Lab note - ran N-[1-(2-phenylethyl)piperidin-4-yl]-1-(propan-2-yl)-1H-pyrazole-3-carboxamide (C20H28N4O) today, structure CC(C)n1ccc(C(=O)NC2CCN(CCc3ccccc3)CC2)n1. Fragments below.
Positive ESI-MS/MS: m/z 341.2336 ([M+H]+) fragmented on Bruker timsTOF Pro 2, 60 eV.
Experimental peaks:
x = [77.0390,79.0545,95.0246,103.0550,105.0707,137.0722,188.1442]
int = [13,16,18,13,100,3,2]
label = ["C6H5+","C6H7+","C4H3N2O+","C8H7+","C8H9+","C7H9N2O+","C13H18N+"]
Collision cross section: 188.8
